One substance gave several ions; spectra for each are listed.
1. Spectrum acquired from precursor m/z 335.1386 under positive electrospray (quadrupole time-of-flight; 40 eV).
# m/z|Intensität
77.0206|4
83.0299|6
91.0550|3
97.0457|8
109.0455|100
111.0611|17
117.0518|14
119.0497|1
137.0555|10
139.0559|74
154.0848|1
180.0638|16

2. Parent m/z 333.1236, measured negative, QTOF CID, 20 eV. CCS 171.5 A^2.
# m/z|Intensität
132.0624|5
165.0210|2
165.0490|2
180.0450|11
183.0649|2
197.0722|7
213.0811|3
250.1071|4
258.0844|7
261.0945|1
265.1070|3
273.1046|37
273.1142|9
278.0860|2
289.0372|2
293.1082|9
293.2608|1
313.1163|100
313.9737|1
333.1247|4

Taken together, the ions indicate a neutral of 334.1313 from 335.1386 as [M+H]+; 334.1309 from 333.1236 as [M-H]-.
- What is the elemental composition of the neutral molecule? C15H18F4N2O2
- Major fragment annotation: from the [M+H]+ precursor, 180.0638 C7H9F3NO+; 139.0559 C8H8FO+; 137.0555 C6H8F3+; 117.0518 C6H7F2+; 77.0206 C3H3F2+
- Report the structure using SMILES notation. COc1ccc(F)cc1CNC(=O)N1CCCC(C(F)(F)F)C1
- Library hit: (3R)-N-[(5-fluoro-2-methoxyphenyl)methyl]-3-(trifluoromethyl)piperidine-1-carboxamide
